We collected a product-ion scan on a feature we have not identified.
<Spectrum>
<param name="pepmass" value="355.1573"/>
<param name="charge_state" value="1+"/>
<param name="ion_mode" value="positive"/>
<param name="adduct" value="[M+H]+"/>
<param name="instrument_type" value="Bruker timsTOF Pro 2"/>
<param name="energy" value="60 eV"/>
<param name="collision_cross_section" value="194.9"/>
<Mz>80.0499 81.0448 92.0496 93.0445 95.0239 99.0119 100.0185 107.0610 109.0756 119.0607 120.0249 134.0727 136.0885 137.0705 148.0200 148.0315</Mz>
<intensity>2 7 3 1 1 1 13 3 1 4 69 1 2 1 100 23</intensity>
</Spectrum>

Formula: C19H19FN4O2
Smiles: N#Cc1cc(C(=O)NC2CCOC2c2cnn(CC3CC3)c2)ccc1F
Name: 3-cyano-N-[(2R,3S)-2-[1-(cyclopropylmethyl)-1H-pyrazol-4-yl]oxolan-3-yl]-4-fluorobenzamide
